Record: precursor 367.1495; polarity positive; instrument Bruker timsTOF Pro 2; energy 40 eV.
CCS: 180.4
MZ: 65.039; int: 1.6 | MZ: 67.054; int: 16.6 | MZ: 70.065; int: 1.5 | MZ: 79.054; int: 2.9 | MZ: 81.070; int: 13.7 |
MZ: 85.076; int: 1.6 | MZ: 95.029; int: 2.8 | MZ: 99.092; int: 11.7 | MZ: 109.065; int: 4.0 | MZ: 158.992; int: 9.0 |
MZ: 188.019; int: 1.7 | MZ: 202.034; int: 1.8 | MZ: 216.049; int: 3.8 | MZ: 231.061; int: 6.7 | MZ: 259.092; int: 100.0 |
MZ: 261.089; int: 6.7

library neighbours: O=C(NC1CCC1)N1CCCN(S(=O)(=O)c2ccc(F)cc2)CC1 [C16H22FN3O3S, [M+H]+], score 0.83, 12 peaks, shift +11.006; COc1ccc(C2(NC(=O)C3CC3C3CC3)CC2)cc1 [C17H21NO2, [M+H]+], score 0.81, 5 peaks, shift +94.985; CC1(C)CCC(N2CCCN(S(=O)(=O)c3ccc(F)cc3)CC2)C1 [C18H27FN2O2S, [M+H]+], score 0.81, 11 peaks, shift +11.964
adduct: [M+H]+
candidate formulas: C18H23FN2O3S (+2.4 ppm), C18H23F5S (-5.0 ppm), C14H25ClFN4O2P (+9.4 ppm); 95 CHNOPSFCl formulas within 10 ppm
formula: C18H23FN2O3S
fragments: 259.092 C11H16FN2O2S+; 216.049 C9H11FNO2S+; 158.992 C6H4FO2S+; 109.065 C7H9O+; 99.092 C5H11N2+; 81.070 C6H9+; 67.054 C5H7+
groups: amide; sulfonamide; benzene ring; aryl fluoride
smiles: C(C(=O)N1CCCN(S(=O)(=O)c2ccc(F)cc2)CC1)C1C=CCC1
